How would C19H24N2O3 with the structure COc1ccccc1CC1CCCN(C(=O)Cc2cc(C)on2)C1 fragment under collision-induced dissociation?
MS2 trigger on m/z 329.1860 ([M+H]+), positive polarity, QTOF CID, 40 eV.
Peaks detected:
91.055 : 40 <C7H7+>; 93.071 : 10 <C7H9+>; 96.045 : 27 <C5H6NO+>; 121.066 : 100 <C8H9O+>; 124.040 : 15 <C6H6NO2+>; 147.081 : 25 <C10H11O+>; 206.155 : 52 <C13H20NO+>
Ion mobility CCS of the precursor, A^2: 175.6
